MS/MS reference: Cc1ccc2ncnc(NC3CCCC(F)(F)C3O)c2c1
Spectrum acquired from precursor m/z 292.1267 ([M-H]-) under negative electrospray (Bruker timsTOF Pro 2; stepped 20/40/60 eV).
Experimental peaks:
s > 30 %	131.0616 [C8H7N2-], 158.0723 [C9H8N3-], 252.1143 [C15H14N3O-], 292.1252 [C15H16F2N3O-]
m 5–30 %	156.0563 [C9H6N3-], 157.0768 [C10H9N2-], 234.1025 [C15H12N3-], 272.1204 [C15H15FN3O-]
w ≤ 5 %	30.0247, 93.0339 [C6H5O-], 198.1051, 224.1191 [C14H14N3-]
